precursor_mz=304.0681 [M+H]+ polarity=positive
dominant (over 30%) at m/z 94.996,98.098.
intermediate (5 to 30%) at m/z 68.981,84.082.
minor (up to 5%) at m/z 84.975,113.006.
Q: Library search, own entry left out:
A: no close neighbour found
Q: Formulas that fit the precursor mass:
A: C12H17NO4S2 (+3.0 ppm), C10H14N3O6P (-4.0 ppm), C7H18ClN5O2S2 (+5.9 ppm), C8H15ClFN3O6 (-8.3 ppm); 53 CHNOPSFCl formulas within 10 ppm
Q: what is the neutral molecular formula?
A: C12H17NO4S2
Q: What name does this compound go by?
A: 3-methyl-5-[(4-methylpiperidin-1-yl)sulfonyl]thiophene-2-carboxylic acid
Q: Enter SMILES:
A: Cc1cc(S(=O)(=O)N2CCC(C)CC2)sc1C(=O)O
Q: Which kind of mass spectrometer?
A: Bruker timsTOF Pro 2
Q: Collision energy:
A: 60 eV
Q: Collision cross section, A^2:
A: 163.8
